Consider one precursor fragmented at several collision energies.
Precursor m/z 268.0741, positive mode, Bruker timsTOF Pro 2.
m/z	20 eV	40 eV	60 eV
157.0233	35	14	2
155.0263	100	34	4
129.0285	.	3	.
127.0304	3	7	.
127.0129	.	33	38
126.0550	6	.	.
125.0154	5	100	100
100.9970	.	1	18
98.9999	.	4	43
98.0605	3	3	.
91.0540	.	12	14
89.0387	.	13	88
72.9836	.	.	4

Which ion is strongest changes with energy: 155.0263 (C8H8ClO+) at the low end, 125.0154 (C7H6Cl+) at the high end.
adduct: [M+H]+
fragments: 155.0263 C8H8ClO+, 125.0154 C7H6Cl+, 98.9999 C5H4Cl+, 91.0540 C7H7+, 89.0387 C7H5+
formula: C13H14ClNO3
smiles: C1(=O)CC(C)C(=O)N1Cc1c(Cl)cccc1OC
name: 1-[(2-chloro-6-methoxyphenyl)methyl]-3-methylpyrrolidine-2,5-dione
